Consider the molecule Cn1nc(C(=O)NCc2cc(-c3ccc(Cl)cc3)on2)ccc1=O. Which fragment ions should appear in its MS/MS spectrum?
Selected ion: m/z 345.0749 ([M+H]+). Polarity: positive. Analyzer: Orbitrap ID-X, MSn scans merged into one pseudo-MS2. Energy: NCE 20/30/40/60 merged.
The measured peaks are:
Low abundance: m/z 66.0099,80.0130 [C4H2NO+],94.0048,138.9945,164.0260 [C9H7ClN+],210.0314,345.0739 [C16H14ClN4O3+]
Less abundant: m/z 43.0291,53.0385,95.0126,109.0282,109.0394 [C5H5N2O+]
Abundant: m/z 137.0344 [C6H5N2O2+],155.0447,166.0607 [C7H8N3O2+]
